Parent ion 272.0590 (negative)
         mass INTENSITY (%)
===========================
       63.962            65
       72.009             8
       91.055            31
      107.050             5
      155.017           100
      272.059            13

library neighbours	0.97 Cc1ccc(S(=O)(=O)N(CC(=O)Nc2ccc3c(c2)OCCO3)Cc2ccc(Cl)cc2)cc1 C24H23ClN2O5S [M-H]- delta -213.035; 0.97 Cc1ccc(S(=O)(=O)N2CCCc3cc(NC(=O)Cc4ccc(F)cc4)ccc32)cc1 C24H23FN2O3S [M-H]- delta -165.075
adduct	[M-H]-
neutral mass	273.0671
candidate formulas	C12H8FN5O2 (+0.3 ppm), C8H13F2NO7 (+1.0 ppm), C11H15NO5S (-3.0 ppm), C7H9ClFN9 (+3.4 ppm), C15H7N5O (+4.5 ppm); 14 CHNOPSFCl formulas within 5 ppm
formula	C11H15NO5S
fragments	155.017 C7H7O2S-; 91.055 C7H7-; 72.009 C2H2NO2-; 63.962 O2S-
groups	carboxylic acid; alcohol; sulfonamide; benzene ring
smiles	Cc1ccc(S(=O)(=O)NC(C(=O)O)C(C)O)cc1
instrument	Orbitrap ID-X, MSn scans merged into one pseudo-MS2
collision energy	stepped or merged NCE 20/30/40/60
